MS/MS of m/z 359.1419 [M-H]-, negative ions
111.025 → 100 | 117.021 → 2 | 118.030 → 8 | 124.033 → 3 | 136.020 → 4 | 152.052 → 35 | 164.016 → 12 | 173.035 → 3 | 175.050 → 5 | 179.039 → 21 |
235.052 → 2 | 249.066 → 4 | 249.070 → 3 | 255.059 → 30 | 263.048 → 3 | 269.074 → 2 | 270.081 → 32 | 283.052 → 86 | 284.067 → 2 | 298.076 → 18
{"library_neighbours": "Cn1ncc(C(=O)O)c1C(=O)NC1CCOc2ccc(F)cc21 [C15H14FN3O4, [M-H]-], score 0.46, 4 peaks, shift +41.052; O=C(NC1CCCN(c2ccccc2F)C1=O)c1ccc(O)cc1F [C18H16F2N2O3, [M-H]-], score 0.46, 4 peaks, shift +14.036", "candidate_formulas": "C19H21FN2O4 (+1.8 ppm), C17H26F2N2S2 (-3.8 ppm), C13H30Cl2N4OS (-7.1 ppm); 88 CHNOPSFCl formulas within 10 ppm", "formula": "C19H21FN2O4", "fragments": "298.076 C16H11FN2O3-; 179.039 C9H6FNO2-; 175.050 C9H7N2O2-; 152.052 C8H7FNO-; 111.025 C6H4FO-", "rdbe": "10", "groups": "amide, methoxy, carbamate, benzene ring, aryl fluoride", "smiles": "CCOC(=O)Nc1cccc(C(=O)N(C)Cc2ccc(OC)c(F)c2)c1", "instrument": "Bruker timsTOF Pro 2", "collision_energy": "40 eV", "ccs": "189.4"}
